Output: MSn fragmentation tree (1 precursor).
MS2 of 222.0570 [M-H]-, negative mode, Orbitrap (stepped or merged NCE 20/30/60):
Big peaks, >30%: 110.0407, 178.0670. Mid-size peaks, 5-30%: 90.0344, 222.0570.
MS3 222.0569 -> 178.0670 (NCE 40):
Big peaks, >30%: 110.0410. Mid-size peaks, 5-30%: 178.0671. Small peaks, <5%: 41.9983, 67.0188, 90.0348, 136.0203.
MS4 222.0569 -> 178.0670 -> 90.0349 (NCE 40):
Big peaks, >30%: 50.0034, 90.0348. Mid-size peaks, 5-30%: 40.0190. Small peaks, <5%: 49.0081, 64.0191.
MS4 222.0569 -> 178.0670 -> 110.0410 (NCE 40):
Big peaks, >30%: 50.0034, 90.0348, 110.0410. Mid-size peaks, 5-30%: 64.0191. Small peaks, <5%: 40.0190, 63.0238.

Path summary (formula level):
C11H9FNO3- -(CO2)-> C10H9FNO- -(C4H5FO)-> C6H4N-
C11H9FNO3- -(CO2)-> C10H9FNO- -(C4H4O)-> C6H5FN-
Top-ranked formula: C11H10FNO3. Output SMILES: O=C(O)C1(C(=O)Nc2cccc(F)c2)CC1.
